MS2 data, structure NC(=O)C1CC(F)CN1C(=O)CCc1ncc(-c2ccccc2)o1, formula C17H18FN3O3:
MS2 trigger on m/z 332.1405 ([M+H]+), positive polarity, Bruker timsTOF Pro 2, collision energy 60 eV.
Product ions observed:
77.0387 <0.065> | 103.0545 <1.000> | 105.0336 <0.079> | 115.0547 <0.026> | 117.0702 <0.062> | 158.0607 <0.158>
